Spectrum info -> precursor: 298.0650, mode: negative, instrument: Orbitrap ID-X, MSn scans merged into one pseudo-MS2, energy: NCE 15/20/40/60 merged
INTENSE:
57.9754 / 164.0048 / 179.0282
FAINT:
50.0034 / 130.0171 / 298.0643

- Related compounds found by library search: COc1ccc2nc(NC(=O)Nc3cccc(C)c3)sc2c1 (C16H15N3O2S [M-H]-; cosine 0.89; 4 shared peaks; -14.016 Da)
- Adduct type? [M-H]-
- Formula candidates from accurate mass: C14H15ClFNO3 (-0.6 ppm), C10H14ClN7S (+1.0 ppm), C15H13N3O2S (-1.9 ppm), C7H15ClFN7OS (-2.9 ppm), C16H14NO3P (+3.8 ppm); 24 CHNOPSFCl formulas within 5 ppm
- Identify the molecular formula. C15H13N3O2S
- Class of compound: Benzene and substituted derivatives / N-phenylureas
- In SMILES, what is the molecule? c12ccc(OC)cc1sc(NC(=O)Nc1ccccc1)n2
- Identify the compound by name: Frentizole
